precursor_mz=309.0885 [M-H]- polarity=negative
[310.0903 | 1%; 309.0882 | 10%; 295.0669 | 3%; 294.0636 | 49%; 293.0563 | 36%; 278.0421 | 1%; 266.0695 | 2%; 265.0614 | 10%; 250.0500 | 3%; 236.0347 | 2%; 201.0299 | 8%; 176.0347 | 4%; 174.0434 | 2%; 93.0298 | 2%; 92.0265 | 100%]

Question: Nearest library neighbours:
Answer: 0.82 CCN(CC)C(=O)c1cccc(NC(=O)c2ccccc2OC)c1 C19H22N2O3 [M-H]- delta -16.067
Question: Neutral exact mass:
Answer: 310.0954
Question: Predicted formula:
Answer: C17H14N2O4
Question: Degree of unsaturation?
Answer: 12
Question: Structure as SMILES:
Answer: COc1cccc(C(=O)Nc2ccc3c(c2)C(=O)N(C)C3=O)c1
Question: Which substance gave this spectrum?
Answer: 3-methoxy-N-(2-methyl-1,3-dioxo-2,3-dihydro-1H-isoindol-5-yl)benzamide
Question: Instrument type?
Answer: Bruker timsTOF Pro 2
Question: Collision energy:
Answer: 40 eV
Question: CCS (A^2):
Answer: 175.6
